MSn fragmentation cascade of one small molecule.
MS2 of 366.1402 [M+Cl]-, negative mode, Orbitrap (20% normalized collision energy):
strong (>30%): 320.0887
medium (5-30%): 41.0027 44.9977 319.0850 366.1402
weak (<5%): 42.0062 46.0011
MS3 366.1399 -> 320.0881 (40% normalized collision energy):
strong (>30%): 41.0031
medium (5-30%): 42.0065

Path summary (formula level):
C15H23ClF2N3O3- -(CH6N2)-> C14H17ClF2NO3-
1. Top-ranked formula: C15H23F2N3O3
2. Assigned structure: CNC(=O)C12CCOCC1CN(C(=O)NC1CCC(F)(F)C1)C2
